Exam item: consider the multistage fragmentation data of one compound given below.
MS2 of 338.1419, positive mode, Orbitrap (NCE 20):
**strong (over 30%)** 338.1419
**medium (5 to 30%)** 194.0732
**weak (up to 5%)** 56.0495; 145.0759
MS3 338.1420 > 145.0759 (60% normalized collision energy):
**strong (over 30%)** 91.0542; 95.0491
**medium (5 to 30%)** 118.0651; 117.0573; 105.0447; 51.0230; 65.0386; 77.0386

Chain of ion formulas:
C20H21ClN3+ -(C11H12ClN)-> C9H9N2+
{"adduct": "[M+H]+", "formula": "C20H20ClN3", "class": "Diphenylmethanes", "smiles": "Clc1ccc(C2(c3ccc(-c4cn[nH]c4)cc3)CCNCC2)cc1"}
